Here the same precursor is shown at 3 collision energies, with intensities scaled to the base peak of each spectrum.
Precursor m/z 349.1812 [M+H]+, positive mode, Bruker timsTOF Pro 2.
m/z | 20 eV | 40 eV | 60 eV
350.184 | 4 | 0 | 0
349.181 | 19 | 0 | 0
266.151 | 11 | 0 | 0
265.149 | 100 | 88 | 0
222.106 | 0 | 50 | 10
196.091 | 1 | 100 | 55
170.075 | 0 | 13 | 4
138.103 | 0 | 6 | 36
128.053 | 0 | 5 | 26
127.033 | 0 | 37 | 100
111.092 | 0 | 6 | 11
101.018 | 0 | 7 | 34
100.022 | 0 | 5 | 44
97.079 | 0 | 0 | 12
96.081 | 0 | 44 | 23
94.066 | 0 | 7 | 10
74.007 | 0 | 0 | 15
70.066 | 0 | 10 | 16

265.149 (C13H21N4S+) is most intense at low collision energy but is overtaken by 127.033 (C5H7N2S+) at high collision energy.
fragments	265.149 C13H21N4S+; 222.106 C11H16N3S+; 196.091 C9H14N3S+; 170.075 C7H12N3S+; 138.103 C7H12N3+; 127.033 C5H7N2S+; 111.092 C6H11N2+; 96.081 C6H10N+
formula	C16H24N6OS
smiles	Cc1noc(C(C)N2CCN(c3nc(C4CCCC4)ns3)CC2)n1
name	1-(3-cyclopentyl-1,2,4-thiadiazol-5-yl)-4-[1-(3-methyl-1,2,4-oxadiazol-5-yl)ethyl]piperazine
